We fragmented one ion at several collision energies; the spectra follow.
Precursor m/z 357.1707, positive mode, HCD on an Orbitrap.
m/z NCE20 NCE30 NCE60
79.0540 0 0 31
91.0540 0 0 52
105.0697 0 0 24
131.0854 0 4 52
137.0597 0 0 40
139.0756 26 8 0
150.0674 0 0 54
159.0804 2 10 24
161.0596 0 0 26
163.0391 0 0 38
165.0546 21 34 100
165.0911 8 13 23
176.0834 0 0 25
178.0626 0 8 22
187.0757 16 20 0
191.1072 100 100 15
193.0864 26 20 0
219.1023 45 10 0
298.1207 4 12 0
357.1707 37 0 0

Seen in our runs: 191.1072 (C12H15O2+) tops the low-energy scan, 165.0546 (C9H9O3+) tops the high-energy scan.
adduct: [M+H]+
fragments: 298.1207 C18H18O4+, 219.1023 C13H15O3+, 193.0864 C11H13O3+, 191.1072 C12H15O2+, 187.0757 C12H11O2+, 178.0626 C10H10O3+, 176.0834 C11H12O2+, 165.0911 C10H13O2+
formula: C21H24O5
name: Carinatone
smiles: C=CCc1cc(OC)c(O)c(C(C)C(=O)c2ccc(OC)c(OC)c2)c1
reported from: Virola surinamensis, Virola pavonis, Virola carinata
